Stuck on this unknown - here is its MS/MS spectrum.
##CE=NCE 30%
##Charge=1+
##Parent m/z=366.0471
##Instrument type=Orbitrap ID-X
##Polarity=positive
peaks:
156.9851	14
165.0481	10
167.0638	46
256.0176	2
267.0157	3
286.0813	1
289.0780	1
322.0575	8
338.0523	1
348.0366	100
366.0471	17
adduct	[M+H]+
precursor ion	C16H14ClFN3O2S+
fragments	348.0366 C16H12ClFN3OS+; 167.0638 C8H11N2S+; 156.9851 C7H3ClFO+
formula	C16H13ClFN3O2S
rdbe	11
groups	amide, benzene ring, thiazole, pyrimidine, aryl fluoride, aryl chloride
smiles	Cc1nc2sc(C)c(C)n2c(=O)c1NC(=O)c1c(F)cccc1Cl
